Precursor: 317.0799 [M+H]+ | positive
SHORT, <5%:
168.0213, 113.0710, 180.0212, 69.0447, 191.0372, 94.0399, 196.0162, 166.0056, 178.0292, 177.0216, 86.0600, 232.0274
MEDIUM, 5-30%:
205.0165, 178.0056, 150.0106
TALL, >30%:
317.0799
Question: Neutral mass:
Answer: 316.0727
Question: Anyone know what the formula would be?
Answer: C15H13ClN4O2
Question: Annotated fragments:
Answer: 205.0165 C10H6ClN2O+; 94.0399 C4H4N3+
Question: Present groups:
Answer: benzene ring, morpholine, pyrimidine, aryl chloride
Question: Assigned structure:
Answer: Clc1ccc2c(c1)C=Nc1c(ncnc1N1CCOCC1)O2
Question: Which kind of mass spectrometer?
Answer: Orbitrap ID-X
Question: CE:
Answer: NCE 20/60 merged
